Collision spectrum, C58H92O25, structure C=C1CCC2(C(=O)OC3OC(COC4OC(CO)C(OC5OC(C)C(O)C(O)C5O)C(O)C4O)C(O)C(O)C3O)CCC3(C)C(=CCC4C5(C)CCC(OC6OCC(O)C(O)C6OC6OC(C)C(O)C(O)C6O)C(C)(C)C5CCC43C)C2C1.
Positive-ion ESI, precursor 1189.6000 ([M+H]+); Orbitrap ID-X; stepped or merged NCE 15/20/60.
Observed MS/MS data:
strong [> 30 %] | 83.049, 85.028, 111.044, 129.054, 147.065, 273.097, 279.108, 293.123, 309.118
medium [5–30 %] | 239.091, 257.101, 423.328
